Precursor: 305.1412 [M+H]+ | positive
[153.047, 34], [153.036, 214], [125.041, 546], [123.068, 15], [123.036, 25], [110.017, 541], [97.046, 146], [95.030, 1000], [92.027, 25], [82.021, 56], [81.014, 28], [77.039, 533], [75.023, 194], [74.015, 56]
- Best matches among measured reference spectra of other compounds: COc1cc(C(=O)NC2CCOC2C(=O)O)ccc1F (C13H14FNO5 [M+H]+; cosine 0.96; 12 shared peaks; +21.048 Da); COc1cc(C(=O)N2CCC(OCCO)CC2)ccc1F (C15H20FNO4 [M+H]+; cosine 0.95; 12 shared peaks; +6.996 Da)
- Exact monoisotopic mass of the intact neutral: 304.1336
- Which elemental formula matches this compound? C15H17FN4O2
- Fragment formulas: 125.041 C7H6FO+; 95.030 C6H4F+; 77.039 C6H5+
- Diagnostic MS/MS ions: 77.039 = phenyl
- Annotation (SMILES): COc1cc(C(=O)N2CCCCC2c2nc[nH]n2)ccc1F
- MS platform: Bruker timsTOF Pro 2
- Which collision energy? 60 eV
- CCS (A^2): 168.7
